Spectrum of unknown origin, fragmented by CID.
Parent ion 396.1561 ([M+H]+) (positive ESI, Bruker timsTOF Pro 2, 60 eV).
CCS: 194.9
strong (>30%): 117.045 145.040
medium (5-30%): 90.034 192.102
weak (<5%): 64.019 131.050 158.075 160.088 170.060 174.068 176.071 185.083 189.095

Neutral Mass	395.1481
Precursor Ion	C21H22N3O5+
Fragments	192.102 C11H14NO2+, 174.068 C9H8N3O+, 158.075 C11H10O+, 145.040 C8H5N2O+, 117.045 C7H5N2+
Formula	C21H21N3O5
Rdbe	13
Groups	carboxylic acid, amide, methoxy, benzene ring, pyrazole
Name	2-[2-(1H-indazole-7-carbonyl)-6,7-dimethoxy-1,2,3,4-tetrahydroisoquinolin-1-yl]acetic acid
Smiles	COc1cc2c(cc1OC)C(CC(=O)O)N(C(=O)c1cccc3cn[nH]c13)CC2
